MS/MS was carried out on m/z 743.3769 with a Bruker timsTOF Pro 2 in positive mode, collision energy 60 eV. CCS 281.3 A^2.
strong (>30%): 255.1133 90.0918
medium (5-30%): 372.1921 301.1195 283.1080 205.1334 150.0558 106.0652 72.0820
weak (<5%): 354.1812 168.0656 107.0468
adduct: [2M+H]+
formula: C20H25N3O4
fragments: 372.1921 C20H26N3O4+; 283.1080 C16H15N2O3+; 255.1133 C15H15N2O2+; 150.0558 C8H8NO2+; 90.0918 C4H12NO+
smiles: CCC(CO)NC(=O)Cc1ccc(NC(=O)c2coc(C3CCC3)n2)cc1
